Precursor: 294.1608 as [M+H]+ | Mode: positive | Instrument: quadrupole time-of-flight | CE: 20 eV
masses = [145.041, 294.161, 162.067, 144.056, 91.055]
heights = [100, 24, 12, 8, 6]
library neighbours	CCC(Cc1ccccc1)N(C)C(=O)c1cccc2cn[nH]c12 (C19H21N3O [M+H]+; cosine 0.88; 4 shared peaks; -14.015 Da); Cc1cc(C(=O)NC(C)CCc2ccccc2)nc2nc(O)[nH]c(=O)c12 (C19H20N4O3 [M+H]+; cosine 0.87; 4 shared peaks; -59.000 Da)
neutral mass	293.1528
formula	C18H19N3O
diagnostic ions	91.055 = benzyl/tropylium
groups	amide, benzene ring, pyrazole
smiles	CCC(Cc1ccccc1)NC(=O)c1cccc2cn[nH]c12
